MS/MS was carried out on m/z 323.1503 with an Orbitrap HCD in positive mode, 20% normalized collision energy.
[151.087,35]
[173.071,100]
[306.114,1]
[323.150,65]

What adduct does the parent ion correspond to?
[M+H]+
What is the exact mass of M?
322.1430
Molecular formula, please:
C18H18N4O2
What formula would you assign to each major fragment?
173.071 C10H9N2O+; 151.087 C8H11N2O+
How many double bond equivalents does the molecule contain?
12
Substructures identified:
amide; methoxy; benzene ring; imidazole
What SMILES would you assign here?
c12ccccc1nc(CCC(=O)NN=Cc1ccc(OC)cc1)[nH]2
